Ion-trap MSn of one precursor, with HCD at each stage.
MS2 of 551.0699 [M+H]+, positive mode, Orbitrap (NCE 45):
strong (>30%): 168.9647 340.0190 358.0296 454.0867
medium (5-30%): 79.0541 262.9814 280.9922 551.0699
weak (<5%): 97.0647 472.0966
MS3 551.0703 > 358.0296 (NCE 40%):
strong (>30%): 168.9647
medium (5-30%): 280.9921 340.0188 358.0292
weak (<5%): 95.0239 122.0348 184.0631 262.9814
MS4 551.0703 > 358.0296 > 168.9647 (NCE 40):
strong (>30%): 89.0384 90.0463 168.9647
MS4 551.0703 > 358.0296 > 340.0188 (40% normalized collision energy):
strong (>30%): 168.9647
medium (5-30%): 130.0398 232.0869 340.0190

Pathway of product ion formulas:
C21H24BrN6O5S+ -(C6H11NO4S)-> C15H13BrN5O+ -(C8H7N5O)-> C7H6Br+
C21H24BrN6O5S+ -(C6H11NO4S)-> C15H13BrN5O+ -(H2O)-> C15H11BrN5+
Formula	C21H23BrN6O5S
Smiles	NS(=O)(=O)OCC1CC(Nc2ncncc2C(=O)c2ccn(Cc3cccc(Br)c3)n2)CC1O
